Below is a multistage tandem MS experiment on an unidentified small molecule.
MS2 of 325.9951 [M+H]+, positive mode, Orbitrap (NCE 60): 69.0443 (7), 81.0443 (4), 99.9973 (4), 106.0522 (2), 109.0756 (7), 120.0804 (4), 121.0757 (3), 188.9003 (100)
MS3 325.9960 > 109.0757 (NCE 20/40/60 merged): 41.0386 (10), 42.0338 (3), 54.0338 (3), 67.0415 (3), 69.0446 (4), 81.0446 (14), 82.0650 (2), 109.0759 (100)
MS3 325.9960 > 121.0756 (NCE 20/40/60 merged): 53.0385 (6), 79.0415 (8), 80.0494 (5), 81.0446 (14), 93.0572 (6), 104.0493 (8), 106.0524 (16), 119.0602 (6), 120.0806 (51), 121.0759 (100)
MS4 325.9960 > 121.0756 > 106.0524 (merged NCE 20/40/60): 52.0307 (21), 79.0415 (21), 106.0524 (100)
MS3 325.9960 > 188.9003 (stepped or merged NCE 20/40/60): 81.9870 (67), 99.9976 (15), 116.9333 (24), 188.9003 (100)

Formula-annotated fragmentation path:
C12H13BrN3OS+ -(C6H4BrNOS)-> C6H9N2+
C12H13BrN3OS+ -(C5H4BrNOS)-> C7H9N2+ -(CH3)-> C6H6N2+
C12H13BrN3OS+ -(C7H11N3)-> C5H2BrOS+
1. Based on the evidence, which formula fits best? C12H12BrN3OS
2. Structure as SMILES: O=C(c1cc(Br)cs1)N1CC(Cn2ccnc2)C1
